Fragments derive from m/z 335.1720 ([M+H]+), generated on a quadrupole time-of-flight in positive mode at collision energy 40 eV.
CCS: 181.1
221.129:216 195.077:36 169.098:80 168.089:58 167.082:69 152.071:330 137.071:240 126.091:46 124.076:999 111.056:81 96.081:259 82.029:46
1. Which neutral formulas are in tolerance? C16H22N4O4 (+1.9 ppm), C16H30O3S2 (+3.3 ppm), C11H22F4N4O3 (+5.7 ppm), C16H23ClN6 (-7.6 ppm), C13H23F5N2O2 (-9.7 ppm); 34 CHNOPSFCl formulas within 10 ppm
2. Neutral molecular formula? C16H22N4O4
3. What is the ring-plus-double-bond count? 8
4. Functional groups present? amide, pyrazole
5. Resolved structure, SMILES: Cc1nc(C(C)C)oc1C(=O)NC1COCC1Oc1cnn(C)c1
6. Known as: 4-methyl-N-[(3S,4S)-4-[(1-methyl-1H-pyrazol-4-yl)oxy]oxolan-3-yl]-2-(propan-2-yl)-1,3-oxazole-5-carboxamide
